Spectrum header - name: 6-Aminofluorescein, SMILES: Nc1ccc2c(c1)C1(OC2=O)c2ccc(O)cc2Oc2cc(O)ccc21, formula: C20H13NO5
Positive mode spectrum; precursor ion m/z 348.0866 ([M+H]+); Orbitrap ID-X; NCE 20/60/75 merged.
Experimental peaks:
strong (>30%): 348.0869 [C20H14NO5+]
medium (5-30%): 246.0918 274.0875 [C18H12NO2+] 286.0872 [C19H12NO2+] 302.0822 [C19H12NO3+] 304.0979 [C19H14NO3+]
weak (<5%): 92.0492 [C6H6N+] 120.0442 [C7H6NO+] 202.0779 229.0503 [C13H9O4+] 231.0806 287.0711 [C19H11O3+]
